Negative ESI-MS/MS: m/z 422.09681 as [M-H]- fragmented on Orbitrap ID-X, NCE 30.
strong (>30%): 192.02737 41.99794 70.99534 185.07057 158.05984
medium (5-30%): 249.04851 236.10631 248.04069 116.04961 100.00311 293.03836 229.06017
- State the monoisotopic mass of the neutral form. 423.1053
- MolecularFormula: C22H18FN3O3S
- How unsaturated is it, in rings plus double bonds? 15
